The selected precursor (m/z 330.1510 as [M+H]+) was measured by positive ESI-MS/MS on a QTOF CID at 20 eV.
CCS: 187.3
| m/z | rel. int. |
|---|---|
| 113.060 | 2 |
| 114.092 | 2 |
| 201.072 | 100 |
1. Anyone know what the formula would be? C19H20FNO3
2. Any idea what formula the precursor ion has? C19H21FNO3+
3. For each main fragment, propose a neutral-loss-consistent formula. 201.072 C13H10FO+
4. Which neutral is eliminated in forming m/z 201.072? C6H11NO2
5. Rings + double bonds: 10
6. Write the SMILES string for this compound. O=C(NCc1ccc(Oc2ccc(F)cc2)cc1)C1CCOCC1
